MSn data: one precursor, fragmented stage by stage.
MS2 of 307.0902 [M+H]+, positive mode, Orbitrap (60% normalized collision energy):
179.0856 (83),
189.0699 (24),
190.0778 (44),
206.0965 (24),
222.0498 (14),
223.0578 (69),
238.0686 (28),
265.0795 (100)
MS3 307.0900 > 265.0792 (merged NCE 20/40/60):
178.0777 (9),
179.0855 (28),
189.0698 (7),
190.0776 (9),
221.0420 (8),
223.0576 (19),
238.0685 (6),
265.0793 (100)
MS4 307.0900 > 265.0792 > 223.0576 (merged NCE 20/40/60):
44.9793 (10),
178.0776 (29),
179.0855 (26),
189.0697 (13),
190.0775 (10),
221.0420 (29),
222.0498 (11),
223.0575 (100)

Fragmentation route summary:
C18H15N2OS+ -(C2H2O)-> C16H13N2S+ -(CH2N2)-> C15H11S+
What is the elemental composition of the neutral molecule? C18H14N2OS. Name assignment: N-[4-(9H-fluoren-2-yl)-1,3-thiazol-2-yl]acetamide. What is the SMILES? CC(=O)Nc1nc(-c2ccc3c(c2)Cc2ccccc2-3)cs1.
